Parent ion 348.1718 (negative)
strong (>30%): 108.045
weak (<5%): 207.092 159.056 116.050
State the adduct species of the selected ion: [M-H]-
Candidate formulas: C21H23N3O2 (+0.1 ppm), C14H28F4NO2P (-0.9 ppm), C14H23N9S (-1.8 ppm), C18H27ClF3N (+1.9 ppm), C19H28NO3P (-4.6 ppm); 19 CHNOPSFCl formulas within 5 ppm
From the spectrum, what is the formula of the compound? C21H23N3O2
Which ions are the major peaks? 108.045 C6H6NO-
What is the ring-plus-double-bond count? 12
Substructures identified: amide, benzene ring, pyridine, indole, piperidine
Propose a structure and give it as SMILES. Cc1cc(OCC2CCN(C(=O)c3cc4ccccc4[nH]3)CC2)ccn1
Instrument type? Orbitrap ID-X
CE: NCE 60%
